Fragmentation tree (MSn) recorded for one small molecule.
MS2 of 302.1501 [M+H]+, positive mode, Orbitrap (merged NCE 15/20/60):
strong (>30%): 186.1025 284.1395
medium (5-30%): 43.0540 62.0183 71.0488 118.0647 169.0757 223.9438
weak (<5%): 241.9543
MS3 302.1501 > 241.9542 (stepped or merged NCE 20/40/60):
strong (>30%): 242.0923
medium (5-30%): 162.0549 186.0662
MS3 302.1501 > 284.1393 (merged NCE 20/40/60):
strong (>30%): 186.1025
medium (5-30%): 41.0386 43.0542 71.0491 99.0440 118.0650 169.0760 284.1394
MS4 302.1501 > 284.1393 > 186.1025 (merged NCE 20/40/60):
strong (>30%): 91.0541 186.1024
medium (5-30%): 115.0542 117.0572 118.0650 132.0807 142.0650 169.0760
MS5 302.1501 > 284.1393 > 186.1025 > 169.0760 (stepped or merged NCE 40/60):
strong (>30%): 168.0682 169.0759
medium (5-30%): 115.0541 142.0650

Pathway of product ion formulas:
C16H20N3O3+ -(H2O)-> C16H18N3O2+ -(C5H6O2)-> C11H12N3+ -(H3N)-> C11H9N2+
Q: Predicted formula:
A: C16H19N3O3
Q: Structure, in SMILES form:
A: c1(-n2cccn2)ccc(C(O)CNC(=O)C2CCOC2)cc1
